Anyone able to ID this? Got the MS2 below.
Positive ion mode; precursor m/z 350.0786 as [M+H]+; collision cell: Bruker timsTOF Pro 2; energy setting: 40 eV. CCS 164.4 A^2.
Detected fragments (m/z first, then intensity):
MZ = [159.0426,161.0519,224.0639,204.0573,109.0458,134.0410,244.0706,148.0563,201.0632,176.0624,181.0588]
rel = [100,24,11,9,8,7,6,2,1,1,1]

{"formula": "C13H14F3N3O3S", "smiles": "CCCn1c(O)nnc1S(=O)(=O)Cc1ccccc1C(F)(F)F"}
